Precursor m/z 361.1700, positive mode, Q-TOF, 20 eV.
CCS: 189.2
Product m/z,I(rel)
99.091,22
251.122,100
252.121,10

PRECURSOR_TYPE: [M+H]+. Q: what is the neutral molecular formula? C18H24N4O2S. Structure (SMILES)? Cc1ccc(CCC(=O)N2CCN(C)C(c3nc(C4CC4)no3)C2)s1.
